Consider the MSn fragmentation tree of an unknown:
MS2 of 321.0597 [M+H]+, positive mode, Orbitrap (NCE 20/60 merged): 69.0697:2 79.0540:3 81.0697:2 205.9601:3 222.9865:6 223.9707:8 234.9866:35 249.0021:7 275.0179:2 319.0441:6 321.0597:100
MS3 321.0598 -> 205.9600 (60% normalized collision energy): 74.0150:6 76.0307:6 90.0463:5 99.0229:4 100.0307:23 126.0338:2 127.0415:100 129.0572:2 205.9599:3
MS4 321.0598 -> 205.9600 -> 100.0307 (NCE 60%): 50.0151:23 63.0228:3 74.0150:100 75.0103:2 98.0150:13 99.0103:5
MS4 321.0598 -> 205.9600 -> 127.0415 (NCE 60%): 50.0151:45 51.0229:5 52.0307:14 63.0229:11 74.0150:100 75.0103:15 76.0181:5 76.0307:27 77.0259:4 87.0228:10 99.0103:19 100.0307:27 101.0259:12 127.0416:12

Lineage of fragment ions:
C15H18BrN2O+ -(C6H13NO)-> C9H5BrN+ -(Br)-> C9H5N+
- What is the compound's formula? C15H17BrN2O
- Which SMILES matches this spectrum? OCC1CCN(c2ccc3ccc(Br)cc3n2)CC1
